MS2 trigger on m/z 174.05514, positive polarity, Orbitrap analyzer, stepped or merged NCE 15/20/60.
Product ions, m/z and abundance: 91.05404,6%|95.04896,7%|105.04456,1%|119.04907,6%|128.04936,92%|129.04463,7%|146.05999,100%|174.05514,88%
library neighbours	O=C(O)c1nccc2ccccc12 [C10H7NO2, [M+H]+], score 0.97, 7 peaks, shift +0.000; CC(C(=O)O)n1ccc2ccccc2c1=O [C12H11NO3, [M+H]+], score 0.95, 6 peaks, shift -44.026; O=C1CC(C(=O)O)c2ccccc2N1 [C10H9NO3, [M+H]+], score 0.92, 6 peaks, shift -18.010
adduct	[M+H]+
formula	C10H7NO2
rdbe	8
smiles	O=C(O)c1ccc2ccccc2n1
name	Quinoline-2-carboxylic acid
